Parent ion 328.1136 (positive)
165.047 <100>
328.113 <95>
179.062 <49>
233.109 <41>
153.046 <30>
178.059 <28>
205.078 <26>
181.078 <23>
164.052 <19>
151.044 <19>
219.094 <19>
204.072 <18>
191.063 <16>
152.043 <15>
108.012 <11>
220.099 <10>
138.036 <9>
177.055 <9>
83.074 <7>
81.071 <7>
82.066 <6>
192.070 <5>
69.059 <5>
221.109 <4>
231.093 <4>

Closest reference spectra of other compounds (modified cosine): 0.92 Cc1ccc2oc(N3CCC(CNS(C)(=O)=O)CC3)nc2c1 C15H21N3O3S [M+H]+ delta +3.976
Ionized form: [M+H]+
Predicted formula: C14H18FN3O3S
Assigned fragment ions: 233.109 C13H14FN2O+; 205.078 C11H10FN2O+; 179.062 C9H8FN2O+; 165.047 C8H6FN2O+; 153.046 C7H6FN2O+
Molecular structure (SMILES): CS(=O)(=O)NCC1CCN(c2nc3cc(F)ccc3o2)CC1
Which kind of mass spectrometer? Bruker timsTOF Pro 2
Collision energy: 40 eV
Collision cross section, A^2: 168.6
